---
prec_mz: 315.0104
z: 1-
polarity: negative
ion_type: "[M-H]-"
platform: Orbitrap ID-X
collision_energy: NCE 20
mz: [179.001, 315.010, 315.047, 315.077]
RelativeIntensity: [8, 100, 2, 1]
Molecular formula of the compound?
C14H9ClN4OS
Which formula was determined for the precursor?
C14H8ClN4OS-
Report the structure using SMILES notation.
O=C(Nc1nnc(-c2cccnc2)s1)c1ccc(Cl)cc1
Name:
4-chloro-N-(5-pyridin-3-yl-1,3,4-thiadiazol-2-yl)benzamide
